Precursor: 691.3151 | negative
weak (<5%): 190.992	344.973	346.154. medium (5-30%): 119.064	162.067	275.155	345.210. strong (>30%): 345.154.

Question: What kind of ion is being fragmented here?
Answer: [2M-H]-
Question: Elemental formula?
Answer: C15H21F3N4O2
Question: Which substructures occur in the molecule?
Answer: alcohol; urea; pyrazole; trifluoromethyl
Question: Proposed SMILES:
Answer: O=C(NC1CCCc2cn[nH]c21)N1CCCC(O)(C(F)(F)F)CC1
Question: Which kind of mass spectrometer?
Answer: Bruker timsTOF Pro 2
Question: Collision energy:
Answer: 20/40/60 eV combined
Question: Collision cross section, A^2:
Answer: 230.4
